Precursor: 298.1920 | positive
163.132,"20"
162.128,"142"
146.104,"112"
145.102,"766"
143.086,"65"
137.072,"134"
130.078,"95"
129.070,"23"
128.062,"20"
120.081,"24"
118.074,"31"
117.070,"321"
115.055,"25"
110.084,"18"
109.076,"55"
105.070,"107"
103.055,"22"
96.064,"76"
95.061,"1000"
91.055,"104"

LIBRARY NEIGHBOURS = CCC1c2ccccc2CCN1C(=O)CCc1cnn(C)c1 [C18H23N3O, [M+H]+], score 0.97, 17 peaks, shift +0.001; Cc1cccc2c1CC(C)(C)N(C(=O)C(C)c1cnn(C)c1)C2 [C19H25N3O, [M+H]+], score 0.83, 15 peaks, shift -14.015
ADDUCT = [M+H]+
FORMULA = C18H23N3O
FRAGMENTS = 162.128 C11H16N+; 145.102 C11H13+; 137.072 C7H9N2O+; 130.078 C10H10+; 117.070 C9H9+; 105.070 C8H9+; 95.061 C5H7N2+; 91.055 C7H7+
DIAGNOSTIC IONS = 91.055 = benzyl/tropylium
GROUPS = amide; benzene ring; pyrazole
SMILES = Cn1cc(CCC(=O)N2CCc3ccccc3C2(C)C)cn1
INSTRUMENT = Bruker timsTOF Pro 2
COLLISION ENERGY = 40 eV
CCS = 181.0
